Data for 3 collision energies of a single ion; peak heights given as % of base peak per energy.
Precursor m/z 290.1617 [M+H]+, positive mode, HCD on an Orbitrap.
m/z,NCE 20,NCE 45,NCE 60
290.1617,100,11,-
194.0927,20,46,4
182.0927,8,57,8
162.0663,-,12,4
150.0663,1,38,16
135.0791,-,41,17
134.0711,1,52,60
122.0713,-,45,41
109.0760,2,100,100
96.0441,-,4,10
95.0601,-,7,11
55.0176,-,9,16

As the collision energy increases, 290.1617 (C14H20N5O2+) gives way to 109.0760 (C6H9N2+) as the dominant ion.
FRAGMENTS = 194.0927 C9H12N3O2+; 182.0927 C8H12N3O2+; 162.0663 C8H8N3O+; 150.0663 C7H8N3O+; 135.0791 C7H9N3+; 134.0711 C7H8N3+; 122.0713 C6H8N3+; 109.0760 C6H9N2+
FORMULA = C14H19N5O2
SMILES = COC(=O)C1CCc2nnc(Cn3nc(C)cc3C)n2C1
